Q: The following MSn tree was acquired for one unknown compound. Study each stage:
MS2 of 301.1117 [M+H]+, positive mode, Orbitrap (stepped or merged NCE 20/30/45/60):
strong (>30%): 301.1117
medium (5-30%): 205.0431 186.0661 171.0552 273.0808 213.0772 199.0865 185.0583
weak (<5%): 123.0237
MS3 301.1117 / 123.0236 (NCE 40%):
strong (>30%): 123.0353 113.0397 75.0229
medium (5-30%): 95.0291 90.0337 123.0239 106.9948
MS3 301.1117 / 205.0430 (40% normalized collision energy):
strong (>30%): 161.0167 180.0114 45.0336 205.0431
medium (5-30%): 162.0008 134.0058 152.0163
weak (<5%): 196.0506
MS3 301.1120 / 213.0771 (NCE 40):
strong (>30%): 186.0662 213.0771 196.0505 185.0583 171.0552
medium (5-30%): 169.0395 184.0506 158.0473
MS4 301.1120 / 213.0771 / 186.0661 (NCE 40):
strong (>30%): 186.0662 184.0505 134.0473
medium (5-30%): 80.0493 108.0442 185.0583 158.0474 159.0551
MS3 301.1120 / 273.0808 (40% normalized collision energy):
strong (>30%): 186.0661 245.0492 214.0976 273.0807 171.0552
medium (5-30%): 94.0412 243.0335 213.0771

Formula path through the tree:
C15H17N4OS+, minus C4H8S gives C11H9N4O+, minus CHN gives C10H8N3O+
C15H17N4OS+, minus C2H4 gives C13H13N4OS+
- Provide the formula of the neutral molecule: C15H16N4OS
- Give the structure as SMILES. n1nc2ccc(-c3ccc(OCC)cc3)nn2c1SCC
